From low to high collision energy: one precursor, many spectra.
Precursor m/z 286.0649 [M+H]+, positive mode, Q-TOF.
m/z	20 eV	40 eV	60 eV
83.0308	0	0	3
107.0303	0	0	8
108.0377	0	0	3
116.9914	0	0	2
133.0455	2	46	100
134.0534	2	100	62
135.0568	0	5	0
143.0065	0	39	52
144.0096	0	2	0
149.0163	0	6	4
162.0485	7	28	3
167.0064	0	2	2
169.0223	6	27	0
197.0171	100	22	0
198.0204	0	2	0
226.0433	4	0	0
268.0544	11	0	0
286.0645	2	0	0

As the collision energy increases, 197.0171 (C10H7ClFO+) gives way to 133.0455 (C9H6F+) as the dominant ion.
Label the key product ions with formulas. 268.0544 C13H12ClFNO2+, 197.0171 C10H7ClFO+, 169.0223 C9H7ClF+, 143.0065 C7H5ClF+, 134.0534 C9H7F+, 133.0455 C9H6F+
Which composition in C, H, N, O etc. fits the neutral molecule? C13H13ClFNO3
Elucidated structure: O=C(NCCC(=O)O)C1CC1c1c(F)cccc1Cl
Which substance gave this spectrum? 3-{[2-(2-chloro-6-fluorophenyl)cyclopropyl]formamido}propanoic acid
